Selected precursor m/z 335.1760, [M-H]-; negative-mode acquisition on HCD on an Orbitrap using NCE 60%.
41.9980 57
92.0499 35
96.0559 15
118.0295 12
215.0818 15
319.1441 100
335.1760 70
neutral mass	336.1838
formula	C21H24N2O2
name	4-isopropyl-N-[4-(1-pyrrolidinylcarbonyl)phenyl]benzamide
smiles	CC(C)c1ccc(C(=O)Nc2ccc(C(=O)N3CCCC3)cc2)cc1
